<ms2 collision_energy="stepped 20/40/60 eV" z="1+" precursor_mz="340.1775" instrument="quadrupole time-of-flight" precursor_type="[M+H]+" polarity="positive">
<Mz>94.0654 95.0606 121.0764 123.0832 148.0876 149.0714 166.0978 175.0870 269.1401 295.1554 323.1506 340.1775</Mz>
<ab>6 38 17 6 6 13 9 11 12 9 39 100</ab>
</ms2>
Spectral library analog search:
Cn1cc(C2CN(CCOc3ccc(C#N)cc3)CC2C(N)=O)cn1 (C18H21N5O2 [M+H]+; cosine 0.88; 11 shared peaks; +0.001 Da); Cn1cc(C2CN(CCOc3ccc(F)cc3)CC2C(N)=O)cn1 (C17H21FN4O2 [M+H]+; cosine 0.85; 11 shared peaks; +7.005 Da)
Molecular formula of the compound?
C18H21N5O2
Formula, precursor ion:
C18H22N5O2+
Losses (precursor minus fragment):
H3N (ammonia) to 323.1506; CH3NO (formamide (or NH3 + CO)) to 295.1554
Structure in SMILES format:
Cn1cc(C2CN(CCOc3cccc(C#N)c3)CC2C(N)=O)cn1
